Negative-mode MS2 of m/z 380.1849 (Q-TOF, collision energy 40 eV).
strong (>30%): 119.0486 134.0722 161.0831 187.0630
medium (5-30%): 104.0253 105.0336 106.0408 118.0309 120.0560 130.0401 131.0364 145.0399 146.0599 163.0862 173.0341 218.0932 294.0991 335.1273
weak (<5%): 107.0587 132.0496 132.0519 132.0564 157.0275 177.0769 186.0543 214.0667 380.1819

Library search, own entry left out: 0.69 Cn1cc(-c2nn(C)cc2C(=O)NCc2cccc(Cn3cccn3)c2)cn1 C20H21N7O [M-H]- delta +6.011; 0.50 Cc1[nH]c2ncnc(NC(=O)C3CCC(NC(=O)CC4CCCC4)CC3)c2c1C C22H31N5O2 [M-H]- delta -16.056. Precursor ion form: [M-H]-. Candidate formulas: C17H32ClNO6 (+0.9 ppm), C19H23N7O2 (+2.2 ppm), C16H27ClF3N5 (+3.9 ppm); 56 CHNOPSFCl formulas within 10 ppm. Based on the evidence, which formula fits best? C19H23N7O2. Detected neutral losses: C2H7N (dimethylamine or ethylamine) to 335.1273. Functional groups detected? amide, urea, benzene ring, pyrazole. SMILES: CN(C)C(=O)Nc1cccc(CNC(=O)c2cn(C)nc2-c2cnn(C)c2)c1.
